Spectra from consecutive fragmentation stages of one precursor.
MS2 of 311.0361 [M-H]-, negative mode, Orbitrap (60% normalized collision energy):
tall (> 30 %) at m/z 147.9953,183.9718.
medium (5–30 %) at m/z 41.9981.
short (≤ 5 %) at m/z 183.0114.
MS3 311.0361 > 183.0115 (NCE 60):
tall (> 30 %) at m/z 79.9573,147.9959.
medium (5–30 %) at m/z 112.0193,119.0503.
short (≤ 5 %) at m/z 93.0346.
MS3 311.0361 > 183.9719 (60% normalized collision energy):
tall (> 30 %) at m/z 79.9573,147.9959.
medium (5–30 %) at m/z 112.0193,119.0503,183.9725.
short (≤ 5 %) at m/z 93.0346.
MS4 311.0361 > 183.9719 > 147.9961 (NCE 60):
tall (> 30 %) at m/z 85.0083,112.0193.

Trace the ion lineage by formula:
C14H13Cl2N2O2- -(C6H9NO2)-> C8H4Cl2N- -(ClH)-> C8H3ClN-
Write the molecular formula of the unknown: C14H14Cl2N2O2. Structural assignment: CC1(NC(=O)c2cc3c(Cl)c(Cl)ccc3[nH]2)CCOC1.
